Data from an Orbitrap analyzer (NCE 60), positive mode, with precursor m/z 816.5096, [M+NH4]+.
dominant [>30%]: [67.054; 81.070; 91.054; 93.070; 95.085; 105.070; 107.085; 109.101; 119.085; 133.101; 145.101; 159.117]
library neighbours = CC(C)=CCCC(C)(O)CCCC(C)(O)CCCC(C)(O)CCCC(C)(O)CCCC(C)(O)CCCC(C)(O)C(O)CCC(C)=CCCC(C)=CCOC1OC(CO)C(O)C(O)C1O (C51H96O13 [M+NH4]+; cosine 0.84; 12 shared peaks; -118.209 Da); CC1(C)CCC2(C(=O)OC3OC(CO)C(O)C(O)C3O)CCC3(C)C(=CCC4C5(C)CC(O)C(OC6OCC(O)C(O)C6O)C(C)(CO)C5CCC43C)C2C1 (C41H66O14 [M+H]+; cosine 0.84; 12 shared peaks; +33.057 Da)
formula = C42H70O14
fragments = 119.085 C9H11+; 107.085 C8H11+; 95.085 C7H11+
smiles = CC(=CCCC(CO)C1CCC2(C)C3CCC4C(C)(C)C(OC5OC(CO)C(O)C(O)C5O)CC(O)C45CC35CCC12C)COC1OC(CO)C(O)C(O)C1O
